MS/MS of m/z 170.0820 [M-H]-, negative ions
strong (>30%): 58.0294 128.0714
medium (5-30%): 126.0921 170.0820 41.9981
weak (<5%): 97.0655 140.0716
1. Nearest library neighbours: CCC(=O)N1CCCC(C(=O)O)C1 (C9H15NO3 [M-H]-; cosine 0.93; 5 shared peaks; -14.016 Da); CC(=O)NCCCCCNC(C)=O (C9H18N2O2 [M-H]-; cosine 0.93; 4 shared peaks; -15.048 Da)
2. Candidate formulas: C8H13NO3 (-1.6 ppm)
3. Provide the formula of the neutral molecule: C8H13NO3
4. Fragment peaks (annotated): 128.0714 C6H10NO2-; 126.0921 C7H12NO-; 58.0294 C2H4NO-; 41.9981 CNO-
5. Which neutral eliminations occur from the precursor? C2H2O (ketene) to 128.0714; CO2 (carbon dioxide) to 126.0921
6. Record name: 1-acetyl-3-methylpyrrolidine-3-carboxylic acid
7. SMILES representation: CC(=O)N1CCC(C)(C(=O)O)C1
8. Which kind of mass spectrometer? Orbitrap ID-X
9. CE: NCE 30%
